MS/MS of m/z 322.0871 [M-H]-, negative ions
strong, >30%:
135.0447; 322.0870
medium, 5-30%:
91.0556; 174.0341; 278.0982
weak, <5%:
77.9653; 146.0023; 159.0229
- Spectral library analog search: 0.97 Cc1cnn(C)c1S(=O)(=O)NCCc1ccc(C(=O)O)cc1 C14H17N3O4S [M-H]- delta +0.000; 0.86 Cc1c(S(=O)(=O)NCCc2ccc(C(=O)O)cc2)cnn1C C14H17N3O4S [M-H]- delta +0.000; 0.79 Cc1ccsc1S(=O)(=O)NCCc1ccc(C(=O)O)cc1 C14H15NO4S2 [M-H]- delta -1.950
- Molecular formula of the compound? C14H17N3O4S
- SMILES: CCn1nccc1S(=O)(=O)NCCc1ccc(C(=O)O)cc1
- Name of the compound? 4-[2-(1-ethyl-1H-pyrazole-5-sulfonamido)ethyl]benzoic acid
- Instrument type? Bruker timsTOF Pro 2
- CE: 20/40/60 eV combined
- CCS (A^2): 171.9
